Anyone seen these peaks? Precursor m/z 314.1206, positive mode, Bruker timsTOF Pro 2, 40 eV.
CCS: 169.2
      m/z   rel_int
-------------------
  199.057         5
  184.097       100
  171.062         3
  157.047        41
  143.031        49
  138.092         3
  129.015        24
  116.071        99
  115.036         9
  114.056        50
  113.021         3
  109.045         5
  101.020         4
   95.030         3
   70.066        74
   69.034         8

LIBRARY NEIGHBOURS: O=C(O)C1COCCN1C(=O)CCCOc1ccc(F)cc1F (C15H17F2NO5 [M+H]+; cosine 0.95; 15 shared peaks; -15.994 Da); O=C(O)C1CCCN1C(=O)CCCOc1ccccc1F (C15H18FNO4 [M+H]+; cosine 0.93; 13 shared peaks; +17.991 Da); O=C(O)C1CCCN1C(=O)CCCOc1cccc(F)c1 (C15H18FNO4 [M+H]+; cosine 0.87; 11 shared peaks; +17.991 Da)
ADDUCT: [M+H]+
FORMULA: C15H17F2NO4
PRECURSOR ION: C15H18F2NO4+
FRAGMENTS: 184.097 C9H14NO3+, 157.047 C8H7F2O+, 143.031 C7H5F2O+, 129.015 C6H3F2O+, 116.071 C5H10NO2+, 115.036 C6H5F2+, 114.056 C5H8NO2+, 70.066 C4H8N+
SMILES: O=C(O)C1CCCN1C(=O)CCCOc1ccc(F)cc1F
